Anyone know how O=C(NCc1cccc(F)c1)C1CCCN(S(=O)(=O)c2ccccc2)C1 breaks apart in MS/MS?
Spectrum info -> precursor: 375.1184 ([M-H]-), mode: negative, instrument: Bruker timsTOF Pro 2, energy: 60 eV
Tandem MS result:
above 30% of base peak: 156.0128 141.0019 | 5-30%: 93.0348 92.0504 77.0401 63.9621 | below 5%: 224.0739 92.0550
CCS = 186.8
